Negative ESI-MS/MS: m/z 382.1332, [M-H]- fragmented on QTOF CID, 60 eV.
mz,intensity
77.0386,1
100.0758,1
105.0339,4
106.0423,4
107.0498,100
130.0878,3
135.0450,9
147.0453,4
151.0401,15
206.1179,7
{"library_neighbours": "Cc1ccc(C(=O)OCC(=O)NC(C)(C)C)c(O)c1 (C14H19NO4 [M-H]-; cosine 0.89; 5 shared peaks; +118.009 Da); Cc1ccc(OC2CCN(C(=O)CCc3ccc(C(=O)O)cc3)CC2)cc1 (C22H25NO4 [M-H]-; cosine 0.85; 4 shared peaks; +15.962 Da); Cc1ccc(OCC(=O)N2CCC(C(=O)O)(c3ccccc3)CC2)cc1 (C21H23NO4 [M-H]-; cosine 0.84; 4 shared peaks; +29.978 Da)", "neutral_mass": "383.1403", "formula": "C18H25NO6S", "smiles": "Cc1ccc(O)c(C(=O)OCC(=O)N(CC(C)C)C2CCS(=O)(=O)C2)c1"}
